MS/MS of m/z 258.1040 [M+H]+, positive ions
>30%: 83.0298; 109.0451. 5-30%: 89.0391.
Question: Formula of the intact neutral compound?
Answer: C14H12FN3O
Question: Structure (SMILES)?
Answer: C=C(C)c1nc(C#N)c(NCc2ccc(F)cc2)o1
Question: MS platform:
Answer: Bruker timsTOF Pro 2
Question: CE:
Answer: 60 eV
Question: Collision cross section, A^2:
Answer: 164.2
